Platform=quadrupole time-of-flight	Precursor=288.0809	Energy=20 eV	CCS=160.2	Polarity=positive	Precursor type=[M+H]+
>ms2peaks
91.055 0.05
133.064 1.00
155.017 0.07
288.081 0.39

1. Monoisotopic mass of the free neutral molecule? 287.0728
2. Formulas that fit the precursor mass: C11H14FN3O3S (-1.3 ppm), C12H7F2N7 (+1.8 ppm), C14H13N3O2S (+2.7 ppm), C7H16ClFN5O2P (+7.7 ppm); 39 CHNOPSFCl formulas within 10 ppm
3. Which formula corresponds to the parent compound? C14H13N3O2S
4. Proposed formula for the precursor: C14H14N3O2S+
5. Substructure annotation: sulfonamide, benzene ring, imidazole
6. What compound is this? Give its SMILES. Cc1ccc(S(=O)(=O)Nc2nc3ccccc3[nH]2)cc1
